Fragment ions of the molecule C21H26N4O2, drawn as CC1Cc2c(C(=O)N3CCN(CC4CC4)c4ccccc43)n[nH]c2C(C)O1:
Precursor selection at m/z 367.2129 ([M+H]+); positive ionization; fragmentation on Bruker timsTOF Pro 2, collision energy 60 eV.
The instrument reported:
135.0559,100 = C7H7N2O+
133.0766,26 = C8H9N2+
179.0823,26 = C9H11N2O2+
147.0923,23 = C9H11N2+
67.0180,16
77.0387,9 = C6H5+
132.0688,7 = C8H8N2+
188.1307,7 = C12H16N2+
80.0497,6 = C5H6N+
146.0839,4 = C9H10N2+
119.0607,4 = C7H7N2+
187.1236,4 = C12H15N2+
159.0922,4 = C10H11N2+
145.0770,3 = C9H9N2+
173.1089,2 = C11H13N2+
92.0496,2 = C6H6N+
Collision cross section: 186.4
